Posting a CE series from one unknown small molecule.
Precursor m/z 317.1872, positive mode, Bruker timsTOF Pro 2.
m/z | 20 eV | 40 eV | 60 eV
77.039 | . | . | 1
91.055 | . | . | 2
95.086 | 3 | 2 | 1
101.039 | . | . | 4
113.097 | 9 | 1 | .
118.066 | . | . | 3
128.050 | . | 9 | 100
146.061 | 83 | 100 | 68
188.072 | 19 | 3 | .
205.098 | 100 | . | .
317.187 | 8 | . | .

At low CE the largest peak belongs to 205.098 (C11H13N2O2+); by high CE, 128.050 (C9H6N+) is largest.
Adduct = [M+H]+
Fragments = 205.098 C11H13N2O2+; 188.072 C11H10NO2+; 146.061 C9H8NO+; 128.050 C9H6N+
Formula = C18H24N2O3
Smiles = CCC1(NC(=O)CC2CC(=O)Nc3ccccc32)CCOCC1
